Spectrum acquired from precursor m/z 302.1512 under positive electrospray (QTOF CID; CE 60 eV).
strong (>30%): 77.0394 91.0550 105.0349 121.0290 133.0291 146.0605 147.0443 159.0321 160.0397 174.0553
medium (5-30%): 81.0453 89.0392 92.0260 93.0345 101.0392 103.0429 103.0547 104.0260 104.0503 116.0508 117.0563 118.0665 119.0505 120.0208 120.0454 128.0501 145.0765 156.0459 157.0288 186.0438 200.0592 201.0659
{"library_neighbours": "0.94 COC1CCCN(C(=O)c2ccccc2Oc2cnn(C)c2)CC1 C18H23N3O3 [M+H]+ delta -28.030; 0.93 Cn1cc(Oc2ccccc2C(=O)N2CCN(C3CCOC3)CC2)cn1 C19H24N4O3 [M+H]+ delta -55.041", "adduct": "[M+H]+", "neutral_mass": "301.1426", "formula": "C16H19N3O3", "fragments": "147.0443 C9H7O2+; 133.0291 C8H5O2+; 121.0290 C7H5O2+", "smiles": "Cn1cc(Oc2ccccc2C(=O)NC2CCCOC2)cn1"}
